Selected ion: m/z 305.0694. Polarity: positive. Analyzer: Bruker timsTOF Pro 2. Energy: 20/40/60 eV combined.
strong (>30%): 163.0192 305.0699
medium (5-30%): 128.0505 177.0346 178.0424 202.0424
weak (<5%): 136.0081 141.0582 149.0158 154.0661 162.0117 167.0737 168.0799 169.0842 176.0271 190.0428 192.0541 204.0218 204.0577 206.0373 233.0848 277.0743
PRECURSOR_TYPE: [M+H]+
Mass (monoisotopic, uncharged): 304.0615
Precursor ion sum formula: C15H14ClN2O3+
Assign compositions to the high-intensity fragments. 128.0505 C9H6N+
Looking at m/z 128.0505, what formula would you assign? C9H6N+
What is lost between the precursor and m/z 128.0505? C6H8ClNO3
Which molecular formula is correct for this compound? C15H13ClN2O3
rdbe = 10
Please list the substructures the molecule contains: carboxylic acid; amide; benzene ring; pyridine; aryl chloride
Molecular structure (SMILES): O=C(O)CN(C(=O)c1ccnc2cc(Cl)ccc12)C1CC1
